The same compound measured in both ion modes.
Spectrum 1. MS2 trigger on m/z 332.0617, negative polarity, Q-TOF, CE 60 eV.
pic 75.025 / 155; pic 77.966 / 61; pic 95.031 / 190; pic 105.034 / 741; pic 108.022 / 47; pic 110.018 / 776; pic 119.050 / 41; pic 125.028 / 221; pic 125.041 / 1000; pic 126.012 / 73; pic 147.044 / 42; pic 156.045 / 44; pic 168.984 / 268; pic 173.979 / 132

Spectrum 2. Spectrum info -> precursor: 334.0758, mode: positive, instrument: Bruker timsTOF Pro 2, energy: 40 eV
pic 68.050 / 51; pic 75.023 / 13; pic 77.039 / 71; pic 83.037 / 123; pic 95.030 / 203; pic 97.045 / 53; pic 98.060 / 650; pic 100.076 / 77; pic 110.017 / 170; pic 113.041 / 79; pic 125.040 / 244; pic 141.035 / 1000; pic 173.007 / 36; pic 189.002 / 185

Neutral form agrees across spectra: 333.0690 from 332.0617 as [M-H]-, 333.0685 from 334.0758 as [M+H]+.
- Suggest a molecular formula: C13H16FNO6S
- Key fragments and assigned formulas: from the [M+H]+ precursor, 189.002 C7H6FO3S+; 125.040 C7H6FO+; 110.017 C6H3FO+; 98.060 C5H8NO+; 95.030 C6H4F+
- SMILES: COc1ccc(S(=O)(=O)N2CCC(OC)(C(=O)O)C2)c(F)c1
